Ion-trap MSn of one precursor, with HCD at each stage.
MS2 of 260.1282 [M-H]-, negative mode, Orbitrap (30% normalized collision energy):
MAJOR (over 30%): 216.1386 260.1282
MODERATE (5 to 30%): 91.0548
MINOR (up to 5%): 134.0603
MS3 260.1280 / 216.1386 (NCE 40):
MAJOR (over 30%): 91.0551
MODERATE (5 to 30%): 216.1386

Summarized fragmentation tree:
C15H18NO3-, minus CO2 gives C14H18NO-
1. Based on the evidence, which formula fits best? C15H19NO3
2. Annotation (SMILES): Cc1ccccc1C(=O)NC1(C(=O)O)CCCCC1
